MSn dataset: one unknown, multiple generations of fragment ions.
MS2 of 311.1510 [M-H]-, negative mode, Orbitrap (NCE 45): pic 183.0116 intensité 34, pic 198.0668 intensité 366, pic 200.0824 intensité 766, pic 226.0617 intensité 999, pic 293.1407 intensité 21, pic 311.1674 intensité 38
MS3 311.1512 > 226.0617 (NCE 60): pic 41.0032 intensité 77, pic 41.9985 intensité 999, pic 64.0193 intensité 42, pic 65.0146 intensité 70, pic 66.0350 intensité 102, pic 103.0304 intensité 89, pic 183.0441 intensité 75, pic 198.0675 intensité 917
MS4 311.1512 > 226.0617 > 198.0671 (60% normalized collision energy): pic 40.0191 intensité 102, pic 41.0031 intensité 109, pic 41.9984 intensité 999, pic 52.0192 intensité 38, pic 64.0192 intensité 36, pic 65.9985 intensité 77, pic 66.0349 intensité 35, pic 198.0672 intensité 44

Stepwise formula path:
C17H19N4O2- -(C5H11N)-> C12H8N3O2- -(CO)-> C11H8N3O-
Formula: C17H20N4O2
Smiles: Cc1nc(-c2cccnc2)[nH]c(=O)c1CC(=O)NC(C)C1CC1
